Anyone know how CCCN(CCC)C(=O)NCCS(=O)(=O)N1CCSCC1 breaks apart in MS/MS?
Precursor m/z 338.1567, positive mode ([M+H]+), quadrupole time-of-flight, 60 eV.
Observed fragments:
      m/z    I(rel) Annotation
-----------------------------
   69.045         6   C3H5N2+
   86.060        47   C4H8NO+
   87.055        80
   88.022         5   C3H6NS+
   99.090         4
  100.112         4   C6H14N+
  102.127         4   C6H16N+
  104.053         5  C4H10NS+
  108.014         4
  128.108        10  C7H14NO+
  129.103       100 C6H13N2O+
  133.005         3 C3H5N2O2S+
  160.073         3
  171.149        80 C9H19N2O+
  235.114         4 C9H19N2O3S+
  235.117         6
